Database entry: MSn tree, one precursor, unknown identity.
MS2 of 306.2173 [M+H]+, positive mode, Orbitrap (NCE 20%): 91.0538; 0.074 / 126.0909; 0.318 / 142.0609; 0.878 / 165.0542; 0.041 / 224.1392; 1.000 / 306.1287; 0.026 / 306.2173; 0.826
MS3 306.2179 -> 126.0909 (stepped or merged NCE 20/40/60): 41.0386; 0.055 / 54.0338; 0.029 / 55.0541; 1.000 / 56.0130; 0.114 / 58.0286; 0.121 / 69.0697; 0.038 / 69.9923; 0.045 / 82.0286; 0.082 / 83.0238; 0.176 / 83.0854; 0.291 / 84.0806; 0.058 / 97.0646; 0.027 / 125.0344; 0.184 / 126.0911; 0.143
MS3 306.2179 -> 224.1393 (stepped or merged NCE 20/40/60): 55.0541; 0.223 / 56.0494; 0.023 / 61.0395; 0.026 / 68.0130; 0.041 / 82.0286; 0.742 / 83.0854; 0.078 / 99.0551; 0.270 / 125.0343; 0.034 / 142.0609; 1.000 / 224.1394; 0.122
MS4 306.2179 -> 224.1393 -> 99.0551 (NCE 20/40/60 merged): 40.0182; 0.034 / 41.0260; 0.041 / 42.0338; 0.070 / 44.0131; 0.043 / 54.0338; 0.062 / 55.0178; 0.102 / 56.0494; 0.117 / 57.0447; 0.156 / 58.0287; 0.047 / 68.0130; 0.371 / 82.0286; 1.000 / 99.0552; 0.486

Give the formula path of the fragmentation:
C17H28N3O2+ -(C6H10)-> C11H18N3O2+
From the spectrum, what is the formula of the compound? C17H27N3O2
Annotated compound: 1,3-dicyclohexyl-6-(methylamino)-2,4(1H,3H)-pyrimidinedione
Proposed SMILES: CNc1cc(=O)n(C2CCCCC2)c(=O)n1C1CCCCC1
